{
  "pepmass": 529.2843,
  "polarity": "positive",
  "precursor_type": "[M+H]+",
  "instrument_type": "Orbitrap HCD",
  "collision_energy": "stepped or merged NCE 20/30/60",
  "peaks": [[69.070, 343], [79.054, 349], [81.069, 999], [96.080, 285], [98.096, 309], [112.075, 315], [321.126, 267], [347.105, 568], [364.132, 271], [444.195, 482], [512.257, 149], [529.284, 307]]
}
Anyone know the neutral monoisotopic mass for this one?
528.2761
Composition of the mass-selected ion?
C29H34FN8O+
Major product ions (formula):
444.195 C24H23FN7O+; 347.105 C18H12FN6O+; 81.069 C6H9+; 79.054 C6H7+; 69.070 C5H9+
Looking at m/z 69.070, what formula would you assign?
C5H9+
What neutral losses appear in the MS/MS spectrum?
C5H11N (piperidine) to 444.195
Chemical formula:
C29H33FN8O
Sum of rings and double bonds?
17
Detected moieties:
amide; primary amine; aniline nitrogen; benzene ring; piperidine; imidazole; pyrimidine
Candidate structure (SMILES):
NC1CCC(Nc2nc(Nc3ccc(C(=O)N4CCCCC4)cc3)c3ncn(-c4cccc(F)c4)c3n2)CC1
Can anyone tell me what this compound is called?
Purfalcamine
